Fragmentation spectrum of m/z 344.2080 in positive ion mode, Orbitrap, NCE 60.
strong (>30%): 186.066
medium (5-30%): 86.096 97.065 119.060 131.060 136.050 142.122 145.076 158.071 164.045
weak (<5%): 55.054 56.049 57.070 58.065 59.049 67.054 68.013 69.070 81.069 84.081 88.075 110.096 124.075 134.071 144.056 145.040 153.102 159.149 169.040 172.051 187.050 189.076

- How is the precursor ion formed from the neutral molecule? [M+H]+
- Major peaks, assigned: 186.066 C10H8N3O+, 136.050 C6H6N3O+, 131.060 C8H7N2+
- Looking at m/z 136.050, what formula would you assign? C6H6N3O+
- What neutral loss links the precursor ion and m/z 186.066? C8H18N2O
- Candidate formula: C18H25N5O2
- What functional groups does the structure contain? amide, methoxy, tertiary amine, aniline nitrogen, benzene ring, piperidine, pyrazole
- Putative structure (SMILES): COCCN1CCC(NC(=O)c2cnn(-c3ccccc3)c2N)CC1
